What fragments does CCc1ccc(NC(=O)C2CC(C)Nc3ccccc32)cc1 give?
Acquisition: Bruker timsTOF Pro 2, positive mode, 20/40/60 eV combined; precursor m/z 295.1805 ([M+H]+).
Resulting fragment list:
77.0387=0.021 (C6H5+)
105.0703=0.025 (C8H9+)
106.0660=0.027 (C7H8N+)
117.0577=0.068 (C8H7N+)
118.0654=0.068 (C8H8N+)
130.0657=0.096 (C9H8N+)
131.0734=0.168 (C9H9N+)
144.0813=0.023 (C10H10N+)
146.0971=1.000 (C10H12N+)
295.1807=0.044 (C19H23N2O+)
CCS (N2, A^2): 178.4
